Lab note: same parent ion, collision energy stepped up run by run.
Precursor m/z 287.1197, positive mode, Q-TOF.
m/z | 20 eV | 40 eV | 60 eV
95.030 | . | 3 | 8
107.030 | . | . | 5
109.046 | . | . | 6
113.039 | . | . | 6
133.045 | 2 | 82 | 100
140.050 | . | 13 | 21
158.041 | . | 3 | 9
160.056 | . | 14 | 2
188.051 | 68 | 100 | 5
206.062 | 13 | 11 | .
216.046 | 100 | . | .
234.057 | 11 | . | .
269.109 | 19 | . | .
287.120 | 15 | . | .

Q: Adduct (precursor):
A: [M+H]+
Q: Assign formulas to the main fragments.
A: 269.109 C16H14FN2O+, 234.057 C15H8NO2+, 216.046 C12H7FNO2+, 188.051 C11H7FNO+, 160.056 C10H7FN+
Q: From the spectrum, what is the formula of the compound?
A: C16H15FN2O2
Q: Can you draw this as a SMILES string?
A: CC1CC1NC(=O)c1ccc(Oc2cccc(F)c2)cn1
